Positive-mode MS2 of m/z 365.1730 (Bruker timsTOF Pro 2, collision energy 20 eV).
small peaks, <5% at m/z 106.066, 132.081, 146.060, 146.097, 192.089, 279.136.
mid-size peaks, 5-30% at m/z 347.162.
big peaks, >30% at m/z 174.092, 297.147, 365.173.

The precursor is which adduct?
[M+H]+
Anyone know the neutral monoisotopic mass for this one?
364.1648
Base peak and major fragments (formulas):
347.162 C19H19N6O+, 297.147 C15H17N6O+, 192.089 C8H10N5O+, 174.092 C11H12NO+, 106.066 C7H8N+
Identify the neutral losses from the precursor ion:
H2O (water) to 347.162
Formula:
C19H20N6O2
Annotation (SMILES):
Cc1cc(C)n2nc(C(=O)NCc3cccc(NC(=O)C4CC4)c3)nc2n1
